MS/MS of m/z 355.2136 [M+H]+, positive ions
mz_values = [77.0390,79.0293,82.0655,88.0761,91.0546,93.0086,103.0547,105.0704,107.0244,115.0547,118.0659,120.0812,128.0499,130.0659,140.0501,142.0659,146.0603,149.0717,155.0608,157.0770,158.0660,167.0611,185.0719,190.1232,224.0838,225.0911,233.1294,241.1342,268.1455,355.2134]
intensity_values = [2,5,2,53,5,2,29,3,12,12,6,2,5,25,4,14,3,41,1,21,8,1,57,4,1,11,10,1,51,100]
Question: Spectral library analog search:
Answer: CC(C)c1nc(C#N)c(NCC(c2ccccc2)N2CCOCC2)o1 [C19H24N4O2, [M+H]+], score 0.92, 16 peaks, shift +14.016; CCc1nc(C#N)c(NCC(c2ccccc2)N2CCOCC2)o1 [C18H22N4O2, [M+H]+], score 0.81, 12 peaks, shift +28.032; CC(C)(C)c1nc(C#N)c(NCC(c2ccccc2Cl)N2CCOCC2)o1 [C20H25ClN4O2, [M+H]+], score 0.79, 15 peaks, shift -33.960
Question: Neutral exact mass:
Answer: 354.2056
Question: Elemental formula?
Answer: C20H26N4O2
Question: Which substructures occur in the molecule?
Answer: tertiary amine; nitrile; benzene ring; morpholine
Question: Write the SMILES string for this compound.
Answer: CC(C)Cc1nc(C#N)c(NCC(c2ccccc2)N2CCOCC2)o1
Question: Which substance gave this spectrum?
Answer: 2-(2-methylpropyl)-5-{[2-(morpholin-4-yl)-2-phenylethyl]amino}-1,3-oxazole-4-carbonitrile
Question: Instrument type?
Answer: Bruker timsTOF Pro 2
Question: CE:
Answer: 20/40/60 eV combined
Question: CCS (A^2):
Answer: 191.0
